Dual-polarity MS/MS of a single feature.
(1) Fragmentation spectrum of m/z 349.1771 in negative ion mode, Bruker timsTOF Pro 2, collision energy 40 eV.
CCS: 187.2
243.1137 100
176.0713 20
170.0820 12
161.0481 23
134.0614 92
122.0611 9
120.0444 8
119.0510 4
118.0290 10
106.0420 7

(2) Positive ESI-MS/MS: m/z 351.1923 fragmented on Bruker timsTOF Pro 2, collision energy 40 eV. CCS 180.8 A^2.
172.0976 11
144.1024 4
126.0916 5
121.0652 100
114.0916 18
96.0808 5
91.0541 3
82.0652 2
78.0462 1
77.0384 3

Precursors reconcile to 350.1844 from 349.1771 as [M-H]-; 350.1850 from 351.1923 as [M+H]+.
FORMULA: C18H26N2O5
FRAGMENTS: from the [M-H]- precursor, 243.1137 C14H15N2O2-, 176.0713 C10H10NO2-, 170.0820 C8H12NO3-, 161.0481 C9H7NO2-, 134.0614 C8H8NO-
SMILES: COCC1(C(=O)O)CCCN1CC(=O)N(C)Cc1ccc(OC)cc1
